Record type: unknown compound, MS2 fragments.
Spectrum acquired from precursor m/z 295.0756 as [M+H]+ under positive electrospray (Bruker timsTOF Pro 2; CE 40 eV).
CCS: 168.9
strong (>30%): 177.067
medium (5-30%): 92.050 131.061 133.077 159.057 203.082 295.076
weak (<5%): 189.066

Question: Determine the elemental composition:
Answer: C13H14N2O4S
Question: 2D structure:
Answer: c1(C)nc2cc(C(=O)O)ccc2n1C1CCS(=O)(=O)C1
